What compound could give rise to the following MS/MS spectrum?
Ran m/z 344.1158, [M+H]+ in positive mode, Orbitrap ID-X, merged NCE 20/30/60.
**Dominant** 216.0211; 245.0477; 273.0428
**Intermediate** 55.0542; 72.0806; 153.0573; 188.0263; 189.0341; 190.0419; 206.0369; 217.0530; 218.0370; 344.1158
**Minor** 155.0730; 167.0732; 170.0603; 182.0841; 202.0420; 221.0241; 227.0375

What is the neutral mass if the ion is [M+H]+? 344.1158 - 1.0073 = 343.1085 Da.
Formula: C18H18ClN3O2, -0.7 ppm, RDBE 11 (one of 30 candidates at 5 ppm).
Which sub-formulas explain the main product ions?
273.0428 C14H10ClN2O2+, loss of C4H9N
245.0477 C13H10ClN2O+, loss of C5H9NO
216.0211 C12H7ClNO+, loss of C6H12N2O
188.0263 C11H7ClN+, loss of C7H12N2O2
72.0806 C4H10N+, loss of C14H9ClN2O2
This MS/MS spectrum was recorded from O=C(CNC(=O)c1cncc(-c2ccc(Cl)cc2)c1)NCC1CC1, which has the formula C18H18ClN3O2.
